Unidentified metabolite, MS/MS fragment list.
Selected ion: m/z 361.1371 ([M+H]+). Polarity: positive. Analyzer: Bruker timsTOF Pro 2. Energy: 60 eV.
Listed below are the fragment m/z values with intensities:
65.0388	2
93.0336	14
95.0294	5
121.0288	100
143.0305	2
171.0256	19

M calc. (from [M+H]+): 361.1371 - 1.0073 = 360.1298 Da
Accurate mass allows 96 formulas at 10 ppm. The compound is C19H18F2N2O3 (+3.5 ppm, 11 rings plus double bonds).
Working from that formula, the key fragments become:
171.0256 C8H5F2O2+, loss of C11H14N2O
121.0288 C7H5O2+, loss of C12H14F2N2O
95.0294 C6H4F+, loss of C13H15FN2O3
93.0336 C6H5O+, loss of C13H14F2N2O2
Substructures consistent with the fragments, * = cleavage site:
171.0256 *C(=O)c1ccc(OC(F)F)cc1
121.0288 *Oc1ccc(C(*)=O)cc1
93.0336 *Oc1ccc(*)cc1
Everything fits 4-(difluoromethoxy)-N-methyl-N-(2-oxo-1-phenylpyrrolidin-3-yl)benzamide, C19H18F2N2O3, SMILES CN(C(=O)c1ccc(OC(F)F)cc1)C1CCN(c2ccccc2)C1=O.
